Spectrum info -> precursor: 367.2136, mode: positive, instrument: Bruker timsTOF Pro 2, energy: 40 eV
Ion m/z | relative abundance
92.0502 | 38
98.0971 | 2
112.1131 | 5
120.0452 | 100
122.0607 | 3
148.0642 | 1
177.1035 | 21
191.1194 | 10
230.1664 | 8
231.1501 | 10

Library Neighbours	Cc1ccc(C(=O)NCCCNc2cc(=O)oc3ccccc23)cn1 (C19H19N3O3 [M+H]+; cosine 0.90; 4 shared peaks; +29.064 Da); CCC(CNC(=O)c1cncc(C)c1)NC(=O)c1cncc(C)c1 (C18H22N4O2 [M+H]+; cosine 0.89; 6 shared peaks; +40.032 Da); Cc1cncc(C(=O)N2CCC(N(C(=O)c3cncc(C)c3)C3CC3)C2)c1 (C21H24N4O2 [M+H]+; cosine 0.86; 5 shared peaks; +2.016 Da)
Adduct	[M+H]+
Candidate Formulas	C21H26N4O2 (+2.0 ppm), C18H30N4O2S (-7.2 ppm), C14H31FN6S2 (+7.5 ppm), C26H26N2 (-8.9 ppm); 42 CHNOPSFCl formulas within 10 ppm
Formula	C21H26N4O2
Precursor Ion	C21H27N4O2+
Rdbe	11
Smiles	Cc1cncc(C(=O)N2CC(C)(C)N(C(=O)c3cncc(C)c3)CC2C)c1
